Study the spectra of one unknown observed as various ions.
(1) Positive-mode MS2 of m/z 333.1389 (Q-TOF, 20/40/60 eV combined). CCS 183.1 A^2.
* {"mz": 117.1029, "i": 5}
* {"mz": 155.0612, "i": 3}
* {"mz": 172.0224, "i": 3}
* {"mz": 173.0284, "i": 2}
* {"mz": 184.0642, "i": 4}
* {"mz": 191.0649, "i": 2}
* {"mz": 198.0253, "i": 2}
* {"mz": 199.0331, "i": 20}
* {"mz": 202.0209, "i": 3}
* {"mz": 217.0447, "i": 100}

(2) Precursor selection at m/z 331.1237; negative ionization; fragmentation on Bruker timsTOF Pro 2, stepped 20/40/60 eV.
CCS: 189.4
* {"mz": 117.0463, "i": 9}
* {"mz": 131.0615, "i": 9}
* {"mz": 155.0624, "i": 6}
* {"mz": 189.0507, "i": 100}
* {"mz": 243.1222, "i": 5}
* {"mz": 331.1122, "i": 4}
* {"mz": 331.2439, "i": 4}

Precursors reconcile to 332.1316 from 333.1389 as [M+H]+, 332.1310 from 331.1237 as [M-H]-.
FORMULA	C16H20N4O2S
FRAGMENTS	from the [M+H]+ precursor, 217.0447 C11H9N2OS+, 199.0331 C11H7N2S+, 117.1029 C5H13N2O+
SMILES	Cc1cc(-c2ncccc2NC(=O)NC(C)C(=O)N(C)C)cs1
